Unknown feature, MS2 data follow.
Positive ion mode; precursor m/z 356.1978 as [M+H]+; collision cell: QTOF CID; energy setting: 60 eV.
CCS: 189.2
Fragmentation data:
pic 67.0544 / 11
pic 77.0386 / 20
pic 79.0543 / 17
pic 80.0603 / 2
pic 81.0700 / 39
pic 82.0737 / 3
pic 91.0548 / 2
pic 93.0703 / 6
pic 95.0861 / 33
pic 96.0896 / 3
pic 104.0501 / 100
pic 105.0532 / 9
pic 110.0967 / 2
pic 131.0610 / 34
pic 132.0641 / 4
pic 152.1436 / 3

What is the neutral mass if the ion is [M+H]+? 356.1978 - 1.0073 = 355.1905 Da.
Formula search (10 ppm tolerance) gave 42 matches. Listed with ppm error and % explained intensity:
C13H25N9OS +0.7 ppm, 97%
C20H25N3O3 +2.6 ppm, 96%
C15H26ClN7O +5.0 ppm, 97%
C14H26N7O2P +5.5 ppm, 97%
Candidate C20H25N3O3 preferred (+2.6 ppm, RDBE 10); candidates such as C13H25N9OS achieve the same coverage only with more heteroatom kinds.
So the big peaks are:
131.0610 C8H7N2+, loss of C12H19NO3
104.0501 C7H6N+, loss of C13H20N2O3
95.0861 C7H11+, loss of C13H15N3O3
93.0703 C7H9+, loss of C13H17N3O3
81.0700 C6H9+, loss of C14H17N3O3
79.0543 C6H7+, loss of C14H19N3O3
77.0386 C6H5+, loss of C14H21N3O3; phenyl
67.0544 C5H7+, loss of C15H19N3O3
Bond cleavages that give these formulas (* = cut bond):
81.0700 *C1CCCCC1*
79.0543 *c1ccccc1
77.0386 *c1ccccc1
Annotated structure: 1-(4-methyl-decahydroquinolin-1-yl)-2-[(5-phenyl-1,3,4-oxadiazol-2-yl)oxy]ethan-1-one (C20H25N3O3), O(CC(=O)N1CCC(C)C2CCCCC21)c1nnc(-c2ccccc2)o1
